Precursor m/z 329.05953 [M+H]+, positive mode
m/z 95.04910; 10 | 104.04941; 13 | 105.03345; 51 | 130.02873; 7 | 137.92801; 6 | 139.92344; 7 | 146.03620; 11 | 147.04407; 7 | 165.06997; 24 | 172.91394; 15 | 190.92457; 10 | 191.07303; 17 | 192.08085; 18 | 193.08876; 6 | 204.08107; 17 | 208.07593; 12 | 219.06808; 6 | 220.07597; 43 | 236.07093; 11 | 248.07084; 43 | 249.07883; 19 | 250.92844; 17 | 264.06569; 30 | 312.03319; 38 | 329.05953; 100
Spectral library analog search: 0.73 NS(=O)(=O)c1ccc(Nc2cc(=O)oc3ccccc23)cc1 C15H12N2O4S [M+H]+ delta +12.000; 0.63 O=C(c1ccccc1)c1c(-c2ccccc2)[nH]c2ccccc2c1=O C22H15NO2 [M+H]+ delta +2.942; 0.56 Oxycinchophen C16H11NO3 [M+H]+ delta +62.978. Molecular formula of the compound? C16H12N2O4S. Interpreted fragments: 312.03319 C16H10NO4S+, 249.07883 C16H11NO2+, 248.07084 C16H10NO2+, 220.07597 C15H10NO+, 204.08107 C15H10N+, 192.08085 C14H10N+, 191.07303 C14H9N+, 105.03345 C7H5O+. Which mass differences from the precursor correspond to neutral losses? H3N (ammonia) to 312.03319. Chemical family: Benzenoids > Naphthalenes > Naphthoquinones. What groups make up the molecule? ketone, aniline nitrogen, sulfonamide, benzene ring. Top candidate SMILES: NS(=O)(=O)c1ccc(NC2=CC(=O)c3ccccc3C2=O)cc1. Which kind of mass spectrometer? Orbitrap ID-X, MSn scans merged into one pseudo-MS2. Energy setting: merged NCE 15/20/40/60.
